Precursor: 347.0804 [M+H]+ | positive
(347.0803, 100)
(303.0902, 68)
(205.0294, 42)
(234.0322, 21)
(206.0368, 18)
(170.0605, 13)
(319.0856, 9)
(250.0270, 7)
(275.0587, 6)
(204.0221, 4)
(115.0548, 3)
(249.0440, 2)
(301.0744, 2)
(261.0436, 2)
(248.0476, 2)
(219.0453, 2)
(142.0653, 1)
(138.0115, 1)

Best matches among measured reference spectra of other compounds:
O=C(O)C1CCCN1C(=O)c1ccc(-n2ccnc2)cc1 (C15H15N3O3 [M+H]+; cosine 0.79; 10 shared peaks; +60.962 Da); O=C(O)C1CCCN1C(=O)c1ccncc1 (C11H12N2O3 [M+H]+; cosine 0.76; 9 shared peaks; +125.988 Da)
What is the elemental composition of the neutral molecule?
C17H15ClN2O4
Assign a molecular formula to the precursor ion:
C17H16ClN2O4+
MS2 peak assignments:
319.0856 C16H16ClN2O3+, 303.0902 C16H16ClN2O2+, 234.0322 C12H9ClNO2+, 206.0368 C11H9ClNO+, 170.0605 C11H8NO+
Proposed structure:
O=C(O)C1CCCN1C(=O)c1ccc(Oc2ccncc2)c(Cl)c1
What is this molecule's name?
1-[3-chloro-4-(pyridin-4-yloxy)benzoyl]pyrrolidine-2-carboxylic acid
MS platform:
Bruker timsTOF Pro 2
Which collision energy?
stepped 20/40/60 eV
Collision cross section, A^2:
184.9
